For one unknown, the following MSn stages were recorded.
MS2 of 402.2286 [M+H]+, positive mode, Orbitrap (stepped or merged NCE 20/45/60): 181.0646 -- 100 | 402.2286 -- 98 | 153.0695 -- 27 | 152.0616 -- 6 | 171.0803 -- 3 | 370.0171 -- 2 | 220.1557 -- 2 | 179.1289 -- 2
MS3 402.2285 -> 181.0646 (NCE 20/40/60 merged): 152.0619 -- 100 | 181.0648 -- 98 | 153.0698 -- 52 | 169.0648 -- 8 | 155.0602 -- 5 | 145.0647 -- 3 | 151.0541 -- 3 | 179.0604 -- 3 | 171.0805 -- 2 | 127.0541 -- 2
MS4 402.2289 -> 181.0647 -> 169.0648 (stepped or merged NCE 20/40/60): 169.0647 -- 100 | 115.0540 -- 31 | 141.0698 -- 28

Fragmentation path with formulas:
C24H28N5O+ -(C11H19N5)-> C13H9O+ -(C)-> C12H9O+
1. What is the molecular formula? C24H27N5O
2. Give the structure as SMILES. c1cccc(-c2ccc(C(=O)N3CCN(c4nc(C)cc(NCC)n4)CC3)cc2)c1
